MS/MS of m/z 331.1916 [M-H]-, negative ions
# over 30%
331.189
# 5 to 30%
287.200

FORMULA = C20H28O4
PRECURSOR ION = C20H27O4-
NP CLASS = Terpenoids / Diterpenoids / Colensane and Clerodane diterpenoids
SMILES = CC1CC(O)C2(C)C(C(=O)O)=CCCC2C1(C)CCc1ccoc1
NAME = 5-[2-(FURAN-3-YL)ETHYL]-8-HYDROXY-5,6,8A-TRIMETHYL-3,4,4A,6,7,8-HEXAHYDRONAPHTHALENE-1-CARBOXYLIC ACID
REPORTED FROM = Duranta erecta, Dodonaea viscosa
INSTRUMENT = Orbitrap ID-X
COLLISION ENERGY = NCE 20%
